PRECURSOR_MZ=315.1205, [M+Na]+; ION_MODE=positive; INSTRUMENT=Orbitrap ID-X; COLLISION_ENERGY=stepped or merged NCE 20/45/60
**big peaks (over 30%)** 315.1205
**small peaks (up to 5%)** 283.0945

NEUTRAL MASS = 292.1311
PRECURSOR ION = C16H20NaO5+
FRAGMENTS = 283.0945 C15H16NaO4+
NEUTRAL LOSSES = CH4O (methanol) to 283.0945
FORMULA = C16H20O5
RDBE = 7
CLASS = Coumarins and derivatives
NP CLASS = Shikimates and Phenylpropanoids / Coumarins / Simple coumarins
GROUPS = alcohol; methoxy; benzene ring
NAME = 8-(2-hydroxy-3-methoxy-3-methylbutyl)-7-methoxychromen-2-one
SMILES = COc1ccc2ccc(=O)oc2c1CC(O)C(C)(C)OC
REPORTED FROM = Murraya paniculata
